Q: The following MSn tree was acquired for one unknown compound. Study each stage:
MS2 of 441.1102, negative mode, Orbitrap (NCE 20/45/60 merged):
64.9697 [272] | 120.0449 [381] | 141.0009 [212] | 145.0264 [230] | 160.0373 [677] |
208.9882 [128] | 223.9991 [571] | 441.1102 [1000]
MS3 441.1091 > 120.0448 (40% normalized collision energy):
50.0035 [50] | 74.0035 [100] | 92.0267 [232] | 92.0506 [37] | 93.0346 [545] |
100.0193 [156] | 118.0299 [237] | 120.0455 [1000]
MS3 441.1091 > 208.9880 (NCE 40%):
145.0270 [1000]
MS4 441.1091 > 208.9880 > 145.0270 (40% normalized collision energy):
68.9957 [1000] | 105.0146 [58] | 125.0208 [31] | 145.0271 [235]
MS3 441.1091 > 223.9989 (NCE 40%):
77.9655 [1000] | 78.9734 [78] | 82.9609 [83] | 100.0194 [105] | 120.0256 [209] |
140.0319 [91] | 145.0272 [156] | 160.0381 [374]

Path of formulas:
C20H20F3N2O4S- -(C13H14F3NO3S)-> C7H6NO-
ADDUCT	[M-H]-
FORMULA	C20H21F3N2O4S
SMILES	CCOc1ccc(N2CC(CNS(=O)(=O)c3ccccc3C(F)(F)F)CC2=O)cc1
